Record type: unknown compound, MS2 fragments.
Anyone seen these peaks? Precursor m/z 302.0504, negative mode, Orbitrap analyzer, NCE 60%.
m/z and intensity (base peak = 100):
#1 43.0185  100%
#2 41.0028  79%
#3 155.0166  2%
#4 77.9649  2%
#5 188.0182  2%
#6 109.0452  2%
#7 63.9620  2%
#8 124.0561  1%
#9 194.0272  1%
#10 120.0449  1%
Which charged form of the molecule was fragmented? [M-H]-. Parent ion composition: C12H13FNO5S-. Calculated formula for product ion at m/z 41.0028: C2HO-. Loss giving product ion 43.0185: C10H10FNO4S. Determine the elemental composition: C12H14FNO5S. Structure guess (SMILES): Cc1cccc(S(=O)(=O)N2CCOC(C(=O)O)C2)c1F. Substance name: 4-(2-fluoro-3-methylbenzenesulfonyl)morpholine-2-carboxylic acid.
